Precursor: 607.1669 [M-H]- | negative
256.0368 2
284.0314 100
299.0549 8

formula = C28H32O15
rdbe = 13
class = Flavonoid glycosides
np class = Shikimates and Phenylpropanoids; Flavonoids; Flavones
smiles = COc1ccc(-c2cc(=O)c3c(O)cc(OC4OC(COC5OC(C)C(O)C(O)C5O)C(O)C(O)C4O)cc3o2)cc1O
name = diosmin
instrument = Orbitrap ID-X
collision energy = 60% (normalized)
